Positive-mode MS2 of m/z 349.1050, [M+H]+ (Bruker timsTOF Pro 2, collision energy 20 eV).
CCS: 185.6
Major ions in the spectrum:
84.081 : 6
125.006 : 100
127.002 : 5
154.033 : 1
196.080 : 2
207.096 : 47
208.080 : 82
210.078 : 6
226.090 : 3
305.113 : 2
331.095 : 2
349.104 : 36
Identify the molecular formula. C17H20N2O2S2. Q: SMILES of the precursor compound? Cc1cscc1C(=O)NCC(NC(=O)c1cscc1C)C1CC1.
